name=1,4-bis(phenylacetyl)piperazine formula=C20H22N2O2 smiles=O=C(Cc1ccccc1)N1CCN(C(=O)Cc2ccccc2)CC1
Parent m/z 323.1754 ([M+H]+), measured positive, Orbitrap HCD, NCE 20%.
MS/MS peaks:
INTENSE (>30%): 205.133 [C12H17N2O+]. MODERATE (5-30%): 87.091 [C4H11N2+]; 91.054 [C7H7+]; 323.175 [C20H23N2O2+]. FAINT (<5%): 209.060.
